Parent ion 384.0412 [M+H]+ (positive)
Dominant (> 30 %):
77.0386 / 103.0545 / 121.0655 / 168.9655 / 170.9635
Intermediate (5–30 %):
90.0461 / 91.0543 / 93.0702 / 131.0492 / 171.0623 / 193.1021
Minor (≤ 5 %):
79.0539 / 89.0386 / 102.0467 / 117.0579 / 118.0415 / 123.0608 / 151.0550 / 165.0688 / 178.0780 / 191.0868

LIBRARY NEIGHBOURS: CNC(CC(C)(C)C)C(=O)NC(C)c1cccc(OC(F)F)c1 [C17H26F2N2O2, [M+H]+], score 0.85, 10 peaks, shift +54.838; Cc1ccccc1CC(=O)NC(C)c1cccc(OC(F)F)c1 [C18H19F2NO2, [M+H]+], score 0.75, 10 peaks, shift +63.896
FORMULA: C17H16BrF2NO2
FRAGMENTS: 171.0623 C9H9F2O+, 131.0492 C9H7O+, 103.0545 C8H7+, 93.0702 C7H9+, 91.0543 C7H7+, 90.0461 C7H6+, 89.0386 C7H5+, 77.0386 C6H5+
SMILES: CC(NC(=O)Cc1ccc(Br)cc1)c1cccc(OC(F)F)c1
INSTRUMENT: Bruker timsTOF Pro 2
COLLISION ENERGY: 60 eV
CCS: 179.8
